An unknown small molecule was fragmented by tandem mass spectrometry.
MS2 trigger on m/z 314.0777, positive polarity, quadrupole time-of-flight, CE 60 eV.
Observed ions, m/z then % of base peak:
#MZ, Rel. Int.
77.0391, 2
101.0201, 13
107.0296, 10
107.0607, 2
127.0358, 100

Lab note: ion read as [M+H]+, so M = 314.0777 - 1.0073 = 313.0704 Da.
58 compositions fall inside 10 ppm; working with C13H13F2N3O2S (+2.5 ppm; RDBE 8).
Product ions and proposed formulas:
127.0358 C7H5F2+, loss of C6H9N3O2S
107.0296 C7H4F+, loss of C6H10FN3O2S
Give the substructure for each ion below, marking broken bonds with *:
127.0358 *Cc1ccc(F)cc1F
So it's Cc1cc(C)nc(NS(=O)(=O)Cc2ccc(F)cc2F)n1, which fits C13H13F2N3O2S.
